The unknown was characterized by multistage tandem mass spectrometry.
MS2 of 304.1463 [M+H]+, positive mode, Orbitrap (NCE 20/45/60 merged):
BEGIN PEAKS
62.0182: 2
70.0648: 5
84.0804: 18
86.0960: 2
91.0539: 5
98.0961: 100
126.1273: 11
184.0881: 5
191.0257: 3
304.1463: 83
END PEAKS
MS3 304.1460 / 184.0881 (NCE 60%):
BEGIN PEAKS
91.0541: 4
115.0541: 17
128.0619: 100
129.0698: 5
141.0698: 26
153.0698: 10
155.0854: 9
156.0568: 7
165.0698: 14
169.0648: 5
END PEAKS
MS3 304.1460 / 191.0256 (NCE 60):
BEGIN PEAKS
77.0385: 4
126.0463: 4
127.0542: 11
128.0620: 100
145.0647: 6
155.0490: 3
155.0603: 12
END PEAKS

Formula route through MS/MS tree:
C18H23ClNO+, minus C7H15N gives C11H8ClO+
Top-ranked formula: C18H22ClNO. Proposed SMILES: c1ccc2c(Cl)ccc(OCCCN3CCCCC3)c2c1.
